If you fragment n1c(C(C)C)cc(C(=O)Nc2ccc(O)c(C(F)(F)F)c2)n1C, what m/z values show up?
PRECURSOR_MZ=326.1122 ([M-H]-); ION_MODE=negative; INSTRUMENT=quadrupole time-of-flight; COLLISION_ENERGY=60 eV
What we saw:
S (>30%): 250.061, 182.006, 175.026, 162.000, 155.018, 134.025, 134.004, 113.999
M (5-30%): 242.075, 154.010, 107.018, 106.009
